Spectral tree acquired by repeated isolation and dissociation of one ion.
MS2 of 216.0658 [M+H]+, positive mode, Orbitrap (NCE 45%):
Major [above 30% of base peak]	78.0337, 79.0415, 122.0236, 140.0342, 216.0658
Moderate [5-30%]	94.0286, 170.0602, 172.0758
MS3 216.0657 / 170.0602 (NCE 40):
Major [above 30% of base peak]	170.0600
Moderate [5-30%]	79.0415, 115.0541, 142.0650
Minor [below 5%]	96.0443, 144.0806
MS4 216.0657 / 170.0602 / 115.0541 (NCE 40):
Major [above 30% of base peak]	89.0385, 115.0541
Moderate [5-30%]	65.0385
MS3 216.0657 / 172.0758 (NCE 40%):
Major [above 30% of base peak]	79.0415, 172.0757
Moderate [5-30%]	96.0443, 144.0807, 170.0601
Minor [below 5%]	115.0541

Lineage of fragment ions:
C12H10NO3+, minus CH2O2 gives C11H8NO+, minus C2HNO gives C9H7+
C12H10NO3+, minus CO2 gives C11H10NO+
Give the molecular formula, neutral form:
C12H9NO3
Putative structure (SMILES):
O=C(O)c1ccncc1Oc1ccccc1
